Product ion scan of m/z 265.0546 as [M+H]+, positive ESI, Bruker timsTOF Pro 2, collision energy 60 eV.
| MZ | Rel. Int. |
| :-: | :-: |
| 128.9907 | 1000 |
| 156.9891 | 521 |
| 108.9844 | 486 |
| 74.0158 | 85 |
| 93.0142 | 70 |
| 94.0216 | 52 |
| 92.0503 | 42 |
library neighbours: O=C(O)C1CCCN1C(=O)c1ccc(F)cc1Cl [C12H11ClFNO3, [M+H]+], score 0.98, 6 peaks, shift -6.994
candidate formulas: C13H10ClFN2O (+2.9 ppm), C13H12O4S (+6.4 ppm), C8H16ClF2O3P (-7.7 ppm); 37 CHNOPSFCl formulas within 10 ppm
formula: C13H10ClFN2O
fragments: 128.9907 C6H3ClF+; 108.9844 C6H2Cl+; 94.0216 C6H3F+; 93.0142 C6H2F+
rdbe: 9
smiles: Fc1cc(Cl)ccc1C(=O)NCc1ccccn1
